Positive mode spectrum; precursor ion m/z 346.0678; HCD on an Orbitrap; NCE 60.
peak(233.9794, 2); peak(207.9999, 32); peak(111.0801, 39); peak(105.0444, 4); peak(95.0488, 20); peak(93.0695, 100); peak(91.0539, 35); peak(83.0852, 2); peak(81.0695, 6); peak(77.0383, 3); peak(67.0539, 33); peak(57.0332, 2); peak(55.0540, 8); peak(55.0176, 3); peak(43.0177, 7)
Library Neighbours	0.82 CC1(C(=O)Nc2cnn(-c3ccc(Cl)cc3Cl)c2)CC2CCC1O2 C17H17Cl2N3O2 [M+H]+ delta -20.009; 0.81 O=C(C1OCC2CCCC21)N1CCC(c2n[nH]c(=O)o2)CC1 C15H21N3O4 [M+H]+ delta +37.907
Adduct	[M+H]+
Neutral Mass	345.0606
Formula	C16H15N3O2S2
Precursor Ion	C16H16N3O2S2+
Rdbe	11
Smiles	O=C(Nc1nc2ccc3scnc3c2s1)C1OCC2CCCC21
